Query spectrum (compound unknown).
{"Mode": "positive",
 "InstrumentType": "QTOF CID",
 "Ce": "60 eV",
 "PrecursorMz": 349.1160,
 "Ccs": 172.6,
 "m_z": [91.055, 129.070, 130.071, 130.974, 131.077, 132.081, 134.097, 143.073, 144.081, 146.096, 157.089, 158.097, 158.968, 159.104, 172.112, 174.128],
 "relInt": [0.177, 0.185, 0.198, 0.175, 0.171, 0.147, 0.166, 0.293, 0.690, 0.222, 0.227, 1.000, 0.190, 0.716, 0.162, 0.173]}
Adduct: [M+H]+
Formula: C16H20N4OS2
Smiles: CN(C)c1cccc(C2CCCN2C(=O)CSc2nncs2)c1
Name: 1-{2-[3-(dimethylamino)phenyl]pyrrolidin-1-yl}-2-(1,3,4-thiadiazol-2-ylsulfanyl)ethan-1-one
